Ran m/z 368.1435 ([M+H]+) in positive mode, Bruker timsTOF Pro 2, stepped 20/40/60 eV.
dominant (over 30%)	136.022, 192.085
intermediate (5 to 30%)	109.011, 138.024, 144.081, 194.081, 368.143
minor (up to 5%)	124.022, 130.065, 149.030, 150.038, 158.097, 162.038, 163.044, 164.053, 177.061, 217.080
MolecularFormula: C20H21N3O2S. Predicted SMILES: COc1ccccc1-c1nnc(CN2c3ccccc3SC(C)C2C)o1.
